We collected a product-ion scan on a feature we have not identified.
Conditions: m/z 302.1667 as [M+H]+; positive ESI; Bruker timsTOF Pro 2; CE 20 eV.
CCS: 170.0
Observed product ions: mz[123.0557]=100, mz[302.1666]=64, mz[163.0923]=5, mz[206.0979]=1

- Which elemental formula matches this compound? C17H20FN3O
- Compound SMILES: Cc1nn(C)cc1C(=O)N1C(C)Cc2cc(F)ccc2C1C
